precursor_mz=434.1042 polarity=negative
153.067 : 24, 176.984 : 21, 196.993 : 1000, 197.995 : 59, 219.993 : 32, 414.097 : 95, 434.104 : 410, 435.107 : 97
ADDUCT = [M-H]-
CANDIDATE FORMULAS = C21H23Cl2N3O3 (-0.4 ppm), C19H19ClFN5O4 (+1.2 ppm), C14H25ClF2N3O6P (-5.2 ppm); 239 CHNOPSFCl formulas within 10 ppm
FORMULA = C19H19ClFN5O4
SMILES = c1(F)cc(Cl)ccc1-c1nc(CNC(=O)CCN2C(=O)NC3(CCCC3)C2=O)no1
INSTRUMENT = Bruker timsTOF Pro 2
COLLISION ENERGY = 20 eV
CCS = 217.1
